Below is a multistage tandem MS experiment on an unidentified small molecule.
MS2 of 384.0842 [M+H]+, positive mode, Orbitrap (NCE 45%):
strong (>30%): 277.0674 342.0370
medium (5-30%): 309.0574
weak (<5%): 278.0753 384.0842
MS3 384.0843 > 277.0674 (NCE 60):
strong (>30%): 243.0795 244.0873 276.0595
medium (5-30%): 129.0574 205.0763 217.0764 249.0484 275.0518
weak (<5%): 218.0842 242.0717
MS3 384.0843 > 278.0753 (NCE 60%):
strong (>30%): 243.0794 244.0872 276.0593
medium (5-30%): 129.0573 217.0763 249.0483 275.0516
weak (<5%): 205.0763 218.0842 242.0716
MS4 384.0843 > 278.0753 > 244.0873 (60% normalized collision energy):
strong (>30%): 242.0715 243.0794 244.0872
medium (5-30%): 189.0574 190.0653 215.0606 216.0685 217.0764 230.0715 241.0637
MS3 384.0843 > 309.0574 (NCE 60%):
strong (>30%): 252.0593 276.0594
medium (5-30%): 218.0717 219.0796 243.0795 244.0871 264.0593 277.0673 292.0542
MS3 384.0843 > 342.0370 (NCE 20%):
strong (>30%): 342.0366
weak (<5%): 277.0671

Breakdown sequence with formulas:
C19H18N3O2S2+ -(C3H6O2S)-> C16H12N3S+ -(H2S)-> C16H10N3+
C19H18N3O2S2+ -(C3H6)-> C16H12N3O2S2+
1. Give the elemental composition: C19H17N3O2S2
2. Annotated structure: CC(C)S(=O)(=O)c1ccc2nccc(Nc3ccc4scnc4c3)c2c1
